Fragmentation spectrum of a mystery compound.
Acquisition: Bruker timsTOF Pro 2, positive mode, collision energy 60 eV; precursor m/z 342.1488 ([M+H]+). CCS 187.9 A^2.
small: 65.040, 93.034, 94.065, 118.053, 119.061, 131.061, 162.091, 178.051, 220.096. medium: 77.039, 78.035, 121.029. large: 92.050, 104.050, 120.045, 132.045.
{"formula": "C15H23N3O4S", "name": "N-[(dimethylamino)(methyl)oxo-lambda6-sulfanylidene]-4-[2-(propan-2-yloxy)acetamido]benzamide", "smiles": "CC(C)OCC(=O)Nc1ccc(C(=O)N=S(C)(=O)N(C)C)cc1"}
